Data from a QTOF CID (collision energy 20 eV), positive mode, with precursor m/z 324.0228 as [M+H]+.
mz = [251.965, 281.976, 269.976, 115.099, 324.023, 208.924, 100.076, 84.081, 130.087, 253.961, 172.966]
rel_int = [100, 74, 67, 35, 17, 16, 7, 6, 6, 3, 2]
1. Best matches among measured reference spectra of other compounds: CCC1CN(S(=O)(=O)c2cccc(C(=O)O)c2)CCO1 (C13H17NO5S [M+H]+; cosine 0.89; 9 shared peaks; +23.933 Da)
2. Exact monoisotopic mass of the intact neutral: 323.0150
3. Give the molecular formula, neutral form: C12H15Cl2NO3S
4. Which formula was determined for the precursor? C12H16Cl2NO3S+
5. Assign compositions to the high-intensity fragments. 281.976 C9H10Cl2NO3S+; 269.976 C8H10Cl2NO3S+; 251.965 C8H8Cl2NO2S+; 208.924 C6H3Cl2O2S+; 115.099 C6H13NO+
6. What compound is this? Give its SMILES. CCC1CN(S(=O)(=O)c2cc(Cl)cc(Cl)c2)CCO1
